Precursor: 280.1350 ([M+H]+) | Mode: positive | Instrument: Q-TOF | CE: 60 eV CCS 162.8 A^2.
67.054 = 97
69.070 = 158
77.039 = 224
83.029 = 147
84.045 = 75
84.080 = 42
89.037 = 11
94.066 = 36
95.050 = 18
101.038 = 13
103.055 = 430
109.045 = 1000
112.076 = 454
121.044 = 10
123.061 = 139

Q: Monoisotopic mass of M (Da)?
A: 279.1271
Q: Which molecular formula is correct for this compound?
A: C15H18FNO3
Q: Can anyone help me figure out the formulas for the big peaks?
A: 112.076 C6H10NO+; 109.045 C7H6F+; 103.055 C8H7+; 77.039 C6H5+; 69.070 C5H9+
Q: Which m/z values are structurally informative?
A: 109.045 = fluorobenzyl, 77.039 = phenyl
Q: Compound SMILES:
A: O=C(CCc1ccc(F)cc1)NC1CCC(C(=O)O)C1
